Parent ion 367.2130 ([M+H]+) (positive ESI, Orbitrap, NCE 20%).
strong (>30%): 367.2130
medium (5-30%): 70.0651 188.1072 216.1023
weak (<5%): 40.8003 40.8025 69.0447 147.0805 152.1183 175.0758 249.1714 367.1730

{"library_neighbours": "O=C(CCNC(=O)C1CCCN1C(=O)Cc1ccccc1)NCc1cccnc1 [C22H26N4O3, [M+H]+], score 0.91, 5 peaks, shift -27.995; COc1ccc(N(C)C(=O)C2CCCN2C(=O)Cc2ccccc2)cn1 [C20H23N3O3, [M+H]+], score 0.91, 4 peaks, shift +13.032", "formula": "C21H26N4O2", "fragments": "216.1023 C13H14NO2+, 188.1072 C12H14NO+, 70.0651 C4H8N+", "smiles": "O=C(C1CCCN1C(=O)Cc1ccccc1)N1CCC(n2ccnc2)CC1"}
